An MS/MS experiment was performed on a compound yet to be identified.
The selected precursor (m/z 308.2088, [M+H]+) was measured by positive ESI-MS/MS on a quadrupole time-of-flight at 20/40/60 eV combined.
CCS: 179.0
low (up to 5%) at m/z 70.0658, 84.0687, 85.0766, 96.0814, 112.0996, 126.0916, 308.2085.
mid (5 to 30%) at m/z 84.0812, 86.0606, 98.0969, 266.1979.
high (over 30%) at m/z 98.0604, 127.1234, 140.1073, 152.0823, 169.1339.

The [M+H]+ assignment implies a neutral mass of 308.2088 - 1.0073 = 307.2015 Da.
Accurate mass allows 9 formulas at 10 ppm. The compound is C15H25N5O2 (+2.3 ppm, 6 rings plus double bonds).
Consistent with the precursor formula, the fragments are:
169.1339 C9H17N2O+, loss of C6H9N3O
152.0823 C7H10N3O+, loss of C8H16N2O
140.1073 C8H14NO+, loss of C7H12N4O
127.1234 C7H15N2+, loss of C8H11N3O2
98.0604 C5H8NO+, loss of C10H18N4O
These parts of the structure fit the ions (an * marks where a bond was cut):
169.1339 *CN1CCN(C(C)=O)C(C)(C)C1
152.0823 *Cc1nnc(N2CCCC2)o1
140.1073 *CCN(C(C)=O)C(C)(C)C*
127.1234 *CN1CCN(*)C(C)(C)C1
It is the C15H25N5O2 compound drawn as CC(=O)N1CCN(Cc2nnc(N3CCCC3)o2)CC1(C)C.
